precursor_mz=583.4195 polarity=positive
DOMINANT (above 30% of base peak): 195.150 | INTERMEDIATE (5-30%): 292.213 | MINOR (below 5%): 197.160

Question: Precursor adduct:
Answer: [2M+H]+
Question: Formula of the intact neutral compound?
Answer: C15H25N5O
Question: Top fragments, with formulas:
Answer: 292.213 C15H26N5O+; 195.150 C11H19N2O+
Question: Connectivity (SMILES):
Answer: CCc1nncn1CCNC(=O)N1CCC2CCCCC21
Question: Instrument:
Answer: Bruker timsTOF Pro 2
Question: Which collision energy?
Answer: 40 eV
Question: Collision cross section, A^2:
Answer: 240.9
